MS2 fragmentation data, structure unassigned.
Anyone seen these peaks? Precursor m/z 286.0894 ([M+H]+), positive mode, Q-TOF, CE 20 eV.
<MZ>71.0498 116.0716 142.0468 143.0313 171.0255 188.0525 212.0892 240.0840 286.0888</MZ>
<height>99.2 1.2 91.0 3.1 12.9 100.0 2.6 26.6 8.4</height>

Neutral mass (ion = [M+H]+): 286.0894 - 1.0073 = 285.0821 Da.
32 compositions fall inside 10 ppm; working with C13H13F2NO4 (+3.0 ppm; RDBE 7).
Going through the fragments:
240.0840 C12H12F2NO2+, loss of formic acid (or H2O + CO) (CH2O2)
188.0525 C8H8F2NO2+, loss of C5H6O2
171.0255 C8H5F2O2+, loss of C5H9NO2
142.0468 C7H6F2N+, loss of C6H8O4
71.0498 C4H7O+, loss of C9H7F2NO3
Best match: 2-(2,5-difluorophenyl)-2-[(oxolan-2-yl)formamido]acetic acid (C13H13F2NO4), SMILES O=C(NC(C(=O)O)c1cc(F)ccc1F)C1CCCO1
